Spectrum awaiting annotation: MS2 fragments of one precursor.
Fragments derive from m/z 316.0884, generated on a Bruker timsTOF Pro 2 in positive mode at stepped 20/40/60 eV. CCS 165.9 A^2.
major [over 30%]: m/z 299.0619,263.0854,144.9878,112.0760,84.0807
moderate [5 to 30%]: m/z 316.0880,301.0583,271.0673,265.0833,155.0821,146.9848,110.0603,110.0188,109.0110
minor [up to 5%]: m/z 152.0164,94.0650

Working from [M+H]+: M = 316.0884 - 1.0073 = 315.0811 Da.
formula_candidates=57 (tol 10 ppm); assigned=C13H18ClN3O2S; error=+0.9 ppm; rdbe=6
Can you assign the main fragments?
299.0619 C13H16ClN2O2S+, loss of ammonia (H3N)
263.0854 C13H15N2O2S+, loss of ClH4N
155.0821 C7H11N2O2+, loss of C6H8ClNS
144.9878 C6H6ClS+, loss of C7H13N3O2
112.0760 C6H10NO+, loss of C7H9ClN2OS
110.0603 C6H8NO+, loss of C7H11ClN2OS
110.0188 C6H6S+, loss of C7H13ClN3O2
109.0110 C6H5S+, loss of C7H14ClN3O2
84.0807 C5H10N+, loss of C8H9ClN2O2S; tetrahydropyridinium (piperidine type)
Substructures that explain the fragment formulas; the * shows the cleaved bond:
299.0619 *C(=O)N1CCCC(C(=O)NCCc2ccc(Cl)s2)C1
263.0854 *C(=O)N1CCCC(C(=O)NCCc2ccc(*)s2)C1
155.0821 *C(=O)C1CCCN(C(N)=O)C1
144.9878 *CCc1ccc(Cl)s1
It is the C13H18ClN3O2S compound drawn as NC(=O)N1CCCC(C(=O)NCCc2ccc(Cl)s2)C1.
